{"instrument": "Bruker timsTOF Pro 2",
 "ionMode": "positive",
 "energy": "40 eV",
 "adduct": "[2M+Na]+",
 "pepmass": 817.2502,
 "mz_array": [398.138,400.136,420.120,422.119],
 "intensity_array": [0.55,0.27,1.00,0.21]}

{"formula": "C20H20ClN5O2"}
